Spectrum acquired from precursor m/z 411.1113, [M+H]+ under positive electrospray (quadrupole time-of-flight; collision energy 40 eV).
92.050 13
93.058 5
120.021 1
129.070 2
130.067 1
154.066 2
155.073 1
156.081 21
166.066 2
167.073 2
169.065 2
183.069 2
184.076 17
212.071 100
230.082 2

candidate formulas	C22H19ClN2O4 (+1.7 ppm), C20H23FO4S2 (+4.5 ppm), C12H18Cl2F2N10 (-5.1 ppm), C12H22F3N2O8P (-6.3 ppm); 227 CHNOPSFCl formulas within 10 ppm
formula	C22H19ClN2O4
fragments	212.071 C13H10NO2+, 184.076 C12H10NO+, 156.081 C11H10N+
rdbe	14
smiles	O=C(NC(Cc1cccc(Cl)c1)C(=O)O)c1cccc(OCc2cccnc2)c1
name	3-(3-chlorophenyl)-2-({3-[(pyridin-3-yl)methoxy]phenyl}formamido)propanoic acid
